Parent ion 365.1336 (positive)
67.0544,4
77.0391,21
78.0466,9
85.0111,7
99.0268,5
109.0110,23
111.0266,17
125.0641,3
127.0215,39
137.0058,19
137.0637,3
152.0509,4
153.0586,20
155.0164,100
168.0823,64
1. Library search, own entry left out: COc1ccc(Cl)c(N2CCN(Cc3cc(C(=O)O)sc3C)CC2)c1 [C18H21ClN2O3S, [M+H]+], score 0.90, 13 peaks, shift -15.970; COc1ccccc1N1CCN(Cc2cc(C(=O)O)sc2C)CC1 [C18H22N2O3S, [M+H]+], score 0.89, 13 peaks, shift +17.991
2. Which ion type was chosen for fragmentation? [M+H]+
3. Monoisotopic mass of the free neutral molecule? 364.1257
4. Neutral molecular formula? C18H21FN2O3S
5. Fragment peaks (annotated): 168.0823 C9H11FNO+, 155.0164 C7H7O2S+, 137.0058 C7H5OS+, 127.0215 C6H7OS+, 111.0266 C6H7S+, 109.0110 C6H5S+, 78.0466 C6H6+, 77.0391 C6H5+
6. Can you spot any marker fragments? 77.0391 = phenyl
7. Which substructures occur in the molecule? carboxylic acid, methoxy, tertiary amine, aniline nitrogen, benzene ring, piperazine, thiophene
8. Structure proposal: COc1cc(N2CCN(Cc3cc(C(=O)O)sc3C)CC2)ccc1F
9. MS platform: Bruker timsTOF Pro 2
10. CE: 60 eV
11. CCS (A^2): 194.2
